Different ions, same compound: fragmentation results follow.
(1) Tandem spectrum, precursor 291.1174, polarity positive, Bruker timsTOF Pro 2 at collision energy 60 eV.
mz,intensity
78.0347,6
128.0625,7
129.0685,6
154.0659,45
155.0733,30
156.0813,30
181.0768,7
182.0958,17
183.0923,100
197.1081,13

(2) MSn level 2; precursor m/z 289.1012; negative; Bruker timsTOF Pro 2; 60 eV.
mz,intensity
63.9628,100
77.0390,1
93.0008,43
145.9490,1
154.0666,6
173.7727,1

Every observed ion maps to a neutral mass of 290.1101 from 291.1174 as [M+H]+, 290.1085 from 289.1012 as [M-H]-.
Formula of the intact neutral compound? C15H18N2O2S
Determine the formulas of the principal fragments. from the [M+H]+ precursor, 183.0923 C12H11N2+, 182.0958 C13H12N+, 156.0813 C11H10N+, 155.0733 C11H9N+, 154.0659 C11H8N+
Inferred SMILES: CCS(=O)(=O)NC(C)c1ccc(-c2cccnc2)cc1
